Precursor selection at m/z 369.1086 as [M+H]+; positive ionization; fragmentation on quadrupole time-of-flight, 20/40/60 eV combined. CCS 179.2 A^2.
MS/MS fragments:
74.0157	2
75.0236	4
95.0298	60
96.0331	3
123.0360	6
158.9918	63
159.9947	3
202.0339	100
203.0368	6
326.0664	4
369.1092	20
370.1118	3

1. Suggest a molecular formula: C17H18F2N2O3S
2. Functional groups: amide, sulfonamide, benzene ring, aryl fluoride
3. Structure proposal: c1(F)ccc(N(CC)C(=O)CN(C)S(=O)(=O)c2ccc(F)cc2)cc1
